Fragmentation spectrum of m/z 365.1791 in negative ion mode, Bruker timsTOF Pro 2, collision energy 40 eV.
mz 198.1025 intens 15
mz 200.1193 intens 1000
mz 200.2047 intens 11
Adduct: [M-H]-
Candidate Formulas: C21H23FN4O (+2.1 ppm), C13H27F5N4S (-3.5 ppm), C10H25F3N6O5 (+6.9 ppm), C11H27ClN10S (+9.4 ppm); 54 CHNOPSFCl formulas within 10 ppm
Formula: C21H23FN4O
Precursor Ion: C21H22FN4O-
Name: 4-(1H-1,3-benzodiazol-2-yl)-N-[1-(4-fluorophenyl)ethyl]piperidine-1-carboxamide
Smiles: CC(NC(=O)N1CCC(c2nc3ccccc3[nH]2)CC1)c1ccc(F)cc1
